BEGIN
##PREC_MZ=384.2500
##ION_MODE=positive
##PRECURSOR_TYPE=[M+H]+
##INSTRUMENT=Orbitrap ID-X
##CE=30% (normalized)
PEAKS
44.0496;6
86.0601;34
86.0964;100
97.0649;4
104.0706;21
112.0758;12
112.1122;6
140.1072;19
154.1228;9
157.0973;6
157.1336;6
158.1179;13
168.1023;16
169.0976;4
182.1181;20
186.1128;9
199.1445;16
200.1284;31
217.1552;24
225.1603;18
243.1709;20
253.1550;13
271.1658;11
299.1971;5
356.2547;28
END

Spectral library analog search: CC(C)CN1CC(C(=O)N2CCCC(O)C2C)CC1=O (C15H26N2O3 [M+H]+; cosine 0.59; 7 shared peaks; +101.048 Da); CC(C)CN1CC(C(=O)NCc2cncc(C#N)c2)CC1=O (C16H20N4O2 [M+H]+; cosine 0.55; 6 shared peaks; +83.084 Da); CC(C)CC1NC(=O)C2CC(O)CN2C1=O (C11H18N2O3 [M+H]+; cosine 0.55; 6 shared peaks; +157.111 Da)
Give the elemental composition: C19H33N3O5
Anything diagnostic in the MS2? 86.0964 = leucine/isoleucine immonium
RDB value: 5
Likely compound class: Carboxylic acids and derivatives / Amino acids, peptides, and analogues
2D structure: CC(C)CC1NC(=O)C(C)NC(=O)C(CC(C)C)OC(=O)CCCNC1=O
